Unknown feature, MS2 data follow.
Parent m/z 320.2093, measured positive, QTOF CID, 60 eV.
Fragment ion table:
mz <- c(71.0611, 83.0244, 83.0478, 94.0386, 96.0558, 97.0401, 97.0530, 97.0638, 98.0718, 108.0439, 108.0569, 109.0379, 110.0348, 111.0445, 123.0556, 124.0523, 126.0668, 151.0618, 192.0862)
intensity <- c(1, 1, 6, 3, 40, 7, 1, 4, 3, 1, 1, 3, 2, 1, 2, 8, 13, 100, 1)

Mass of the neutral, [M+H]+ basis: 320.2093 - 1.0073 = 319.2020 Da
12 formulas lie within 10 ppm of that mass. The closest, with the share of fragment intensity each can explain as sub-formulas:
C14H30N3O3P -1.4 ppm, 94%
C16H25N5O2 +3.8 ppm, 100%
C16H33NOS2 +5.2 ppm, 78%
C11H26ClN9 +6.4 ppm, 95%
C15H29NO6 +7.9 ppm, 86%
Of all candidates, C16H25N5O2 explains the product ions best (+3.8 ppm, RDBE 7).
Here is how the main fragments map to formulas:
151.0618 C6H7N4O+, loss of C10H19NO
97.0638 C6H9O+, loss of C10H17N5O
83.0478 C5H7O+, loss of C11H19N5O
Cleavage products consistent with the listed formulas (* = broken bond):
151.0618 *c1nnc2c(=O)n(C)ccn12
83.0478 *CC(CC)C(*)=O
Spectrum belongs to 2-ethyl-N-methyl-N-({7-methyl-8-oxo-7H,8H-[1,2,4]triazolo[4,3-a]pyrazin-3-yl}methyl)hexanamide (C16H25N5O2); structure given as CCCCC(CC)C(=O)N(C)Cc1nnc2c(=O)n(C)ccn12.
